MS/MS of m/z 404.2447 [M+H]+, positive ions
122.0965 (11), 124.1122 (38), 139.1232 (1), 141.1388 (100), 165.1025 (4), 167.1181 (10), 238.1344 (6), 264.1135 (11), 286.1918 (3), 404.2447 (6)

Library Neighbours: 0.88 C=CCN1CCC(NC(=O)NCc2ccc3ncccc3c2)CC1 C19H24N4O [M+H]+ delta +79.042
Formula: C24H29N5O
Fragments: 264.1135 C16H14N3O+, 167.1181 C9H15N2O+, 141.1388 C8H17N2+, 124.1122 C8H14N+, 122.0965 C8H12N+
Groups: tertiary amine, urea, benzene ring, piperidine, pyrrolidine, imidazole
Smiles: O=C(NCc1cccc(Cn2cnc3ccccc32)c1)NC1CCN2CCCC2C1
Instrument: Orbitrap ID-X
Collision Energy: 30% (normalized)
